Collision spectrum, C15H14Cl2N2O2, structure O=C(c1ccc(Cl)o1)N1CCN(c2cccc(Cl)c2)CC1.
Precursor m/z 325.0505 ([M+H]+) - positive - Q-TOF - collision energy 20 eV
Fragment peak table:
128.9743  46 <C5H2ClO2+> | 172.0165  34 <C7H7ClNO2+> | 198.0323  25 <C9H9ClNO2+> | 282.0088  49 <C13H10Cl2NO2+> | 325.0509  100 <C15H15Cl2N2O2+>
Collision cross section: 176.9
